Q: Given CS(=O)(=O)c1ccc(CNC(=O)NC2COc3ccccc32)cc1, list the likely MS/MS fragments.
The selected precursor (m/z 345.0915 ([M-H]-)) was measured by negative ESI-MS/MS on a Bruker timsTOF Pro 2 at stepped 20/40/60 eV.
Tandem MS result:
High (over 30%) | 302.086
Mid (5 to 30%) | 119.050 / 154.009 / 169.033 / 181.020 / 196.043 / 345.092
Low (up to 5%) | 180.013
